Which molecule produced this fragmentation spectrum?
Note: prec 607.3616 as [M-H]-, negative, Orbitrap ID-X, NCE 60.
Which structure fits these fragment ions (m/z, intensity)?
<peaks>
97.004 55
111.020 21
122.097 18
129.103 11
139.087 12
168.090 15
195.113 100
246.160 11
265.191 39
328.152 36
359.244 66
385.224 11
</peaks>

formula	C33H48N6O5
smiles	CCC(C)C(NC(=O)C(CC1CCCCC1)NC(=O)c1ccno1)C(=O)NCc1cccc(C(=O)N2CCC(CN)CC2)c1
